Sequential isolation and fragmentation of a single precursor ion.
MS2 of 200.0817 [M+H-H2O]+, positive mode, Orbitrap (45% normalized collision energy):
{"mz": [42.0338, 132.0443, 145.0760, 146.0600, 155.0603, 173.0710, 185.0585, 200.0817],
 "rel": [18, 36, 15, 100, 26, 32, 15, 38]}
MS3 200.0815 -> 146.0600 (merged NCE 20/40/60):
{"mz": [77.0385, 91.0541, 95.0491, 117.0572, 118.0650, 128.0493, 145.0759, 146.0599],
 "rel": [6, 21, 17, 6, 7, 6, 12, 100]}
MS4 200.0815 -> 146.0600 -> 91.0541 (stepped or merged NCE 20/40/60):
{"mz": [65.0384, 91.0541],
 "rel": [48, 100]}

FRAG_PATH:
C11H10N3O+ -(C2H2N2)-> C9H8NO+ -(C2HNO)-> C7H7+
- What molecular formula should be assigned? C11H11N3O2
- Structure, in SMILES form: n1c(C(=O)O)c(Nc2ccccc2)cn1C
